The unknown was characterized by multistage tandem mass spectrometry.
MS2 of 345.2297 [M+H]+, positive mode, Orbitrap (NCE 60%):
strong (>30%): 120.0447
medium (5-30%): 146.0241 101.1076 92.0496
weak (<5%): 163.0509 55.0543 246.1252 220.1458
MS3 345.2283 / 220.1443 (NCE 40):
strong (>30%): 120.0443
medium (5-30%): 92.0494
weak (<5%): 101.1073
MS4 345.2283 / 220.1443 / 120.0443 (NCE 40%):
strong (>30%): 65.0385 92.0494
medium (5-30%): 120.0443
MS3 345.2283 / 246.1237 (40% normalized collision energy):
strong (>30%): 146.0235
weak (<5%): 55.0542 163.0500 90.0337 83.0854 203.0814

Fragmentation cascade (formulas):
C19H29N4O2+, minus C7H11NO gives C12H18N3O+, minus C5H12N2 gives C7H6NO+
C19H29N4O2+, minus C6H13N gives C13H16N3O2+
Question: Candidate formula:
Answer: C19H28N4O2
Question: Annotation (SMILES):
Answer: CN1CCN(C(=O)c2ccccc2NC(=O)NC2CCCCC2)CC1
Question: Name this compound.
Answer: N-cyclohexyl-N'-{2-[(4-methyl-1-piperazinyl)carbonyl]phenyl}urea
